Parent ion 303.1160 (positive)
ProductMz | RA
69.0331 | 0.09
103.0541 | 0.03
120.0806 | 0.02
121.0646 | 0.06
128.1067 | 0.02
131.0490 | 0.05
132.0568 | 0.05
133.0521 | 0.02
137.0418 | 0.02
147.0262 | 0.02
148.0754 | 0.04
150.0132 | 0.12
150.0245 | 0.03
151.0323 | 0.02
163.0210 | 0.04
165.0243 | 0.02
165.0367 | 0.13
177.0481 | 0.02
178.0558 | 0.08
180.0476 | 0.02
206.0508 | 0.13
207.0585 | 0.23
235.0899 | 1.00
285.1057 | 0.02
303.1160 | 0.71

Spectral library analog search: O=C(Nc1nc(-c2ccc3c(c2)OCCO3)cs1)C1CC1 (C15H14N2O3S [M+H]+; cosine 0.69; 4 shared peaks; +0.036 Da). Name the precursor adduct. [M+H]+. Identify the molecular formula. C16H18N2O2S. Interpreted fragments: 235.0899 C12H15N2OS+; 207.0585 C10H11N2OS+; 206.0508 C10H10N2OS+. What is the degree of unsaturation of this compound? 9. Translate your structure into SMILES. CCOc1ccc(-c2nc(NC(=O)C3CC3)sc2C)cc1. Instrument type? Orbitrap ID-X, MSn scans merged into one pseudo-MS2. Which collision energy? merged NCE 20/30/40/60.
